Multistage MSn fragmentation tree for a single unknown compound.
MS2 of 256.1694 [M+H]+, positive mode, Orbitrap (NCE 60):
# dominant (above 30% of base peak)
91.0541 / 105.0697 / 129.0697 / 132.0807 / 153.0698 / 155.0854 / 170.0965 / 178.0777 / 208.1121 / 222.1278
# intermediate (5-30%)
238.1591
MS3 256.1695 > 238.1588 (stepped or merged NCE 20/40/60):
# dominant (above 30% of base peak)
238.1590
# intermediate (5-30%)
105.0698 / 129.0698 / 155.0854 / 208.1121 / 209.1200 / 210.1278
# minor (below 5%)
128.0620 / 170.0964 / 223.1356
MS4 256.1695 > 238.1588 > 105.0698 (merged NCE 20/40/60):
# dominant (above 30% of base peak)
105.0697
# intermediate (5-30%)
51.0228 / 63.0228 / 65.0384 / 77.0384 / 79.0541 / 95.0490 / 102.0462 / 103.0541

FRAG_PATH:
C17H22NO+ -(H2O)-> C17H20N+ -(C9H11N)-> C8H9+
formula: C17H21NO
smiles: Cc1cccc(C#CC2(O)CCCC3NCCC32)c1
name: UNII-3I7Q54OZV9
